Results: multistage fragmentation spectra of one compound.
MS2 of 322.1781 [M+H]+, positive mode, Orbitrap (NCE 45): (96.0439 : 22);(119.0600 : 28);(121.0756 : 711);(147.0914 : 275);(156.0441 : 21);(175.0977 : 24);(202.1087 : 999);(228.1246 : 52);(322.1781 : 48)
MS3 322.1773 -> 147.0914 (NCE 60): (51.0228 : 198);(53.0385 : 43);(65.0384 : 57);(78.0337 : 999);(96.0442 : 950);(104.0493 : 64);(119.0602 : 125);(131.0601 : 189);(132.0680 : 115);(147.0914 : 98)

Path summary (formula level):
C17H20N7+ -(C8H9N5)-> C9H11N2+
{"formula": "C17H19N7", "smiles": "Cc1cnn(-c2cc(N3CCN(c4ccccn4)CC3)ncn2)c1"}
